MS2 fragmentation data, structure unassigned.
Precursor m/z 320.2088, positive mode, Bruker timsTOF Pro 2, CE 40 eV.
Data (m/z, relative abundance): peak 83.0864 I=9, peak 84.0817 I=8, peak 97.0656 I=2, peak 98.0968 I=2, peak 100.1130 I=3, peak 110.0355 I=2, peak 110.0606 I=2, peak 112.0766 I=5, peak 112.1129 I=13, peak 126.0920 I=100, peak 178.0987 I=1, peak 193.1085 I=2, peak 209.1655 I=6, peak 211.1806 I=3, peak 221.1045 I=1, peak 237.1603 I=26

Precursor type [M+H]+; M(neutral) = 320.2088 - 1.0073 = 319.2015 Da.
12 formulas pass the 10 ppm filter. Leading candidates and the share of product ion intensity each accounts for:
C13H26FN5O3 -1.4 ppm, 85%
C16H25N5O2 +2.2 ppm, 100%
C14H30N3O3P -3.0 ppm, 85%
C16H33NOS2 +3.7 ppm, 93%
C13H29N5O2S -8.4 ppm, 83%
m/z 209.1655: C12H21N2O+ (C16H25N5O2); unassigned (C16H33NOS2).
Scoring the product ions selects C16H25N5O2 (mass error +2.2 ppm, RDBE 7).
Interpretation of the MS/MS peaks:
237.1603 C13H21N2O2+, loss of C3H5N3
126.0920 C7H12NO+, loss of C9H14N4O
112.1129 C7H14N+, loss of C9H12N4O2
84.0817 C5H10N+, loss of C11H16N4O2; tetrahydropyridinium (piperidine type)
83.0864 C6H11+, loss of C10H15N5O2
The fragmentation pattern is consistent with CC1CCN(C(=O)C2CCCN(C(=O)Nc3cn[nH]c3)C2)CC1, formula C16H25N5O2.
